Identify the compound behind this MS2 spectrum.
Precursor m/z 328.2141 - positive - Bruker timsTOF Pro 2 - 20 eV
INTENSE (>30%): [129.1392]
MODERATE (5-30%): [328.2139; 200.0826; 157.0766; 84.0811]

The [M+H]+ assignment implies a neutral mass of 328.2141 - 1.0073 = 327.2068 Da.
The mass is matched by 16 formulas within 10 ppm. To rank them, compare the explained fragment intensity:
C18H25N5O +2.8 ppm, 100%
C10H27ClFN9 +1.9 ppm, 96%
C10H29N7O3S +4.8 ppm, 96%
C13H25F4N5 +6.8 ppm, 89%
Preferred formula C18H25N5O -- +2.8 ppm, RDBE 9, strongest fragment support.
Candidate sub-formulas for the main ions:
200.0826 C11H10N3O+, loss of C7H16N2
157.0766 C10H9N2+, loss of C8H17N3O
129.1392 C7H17N2+, loss of C11H9N3O
84.0811 C5H10N+, loss of C13H16N4O; tetrahydropyridinium (piperidine type)
The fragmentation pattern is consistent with CN(C)C1CCCN(C(=O)NCc2ccccc2-n2cccn2)C1, formula C18H25N5O.
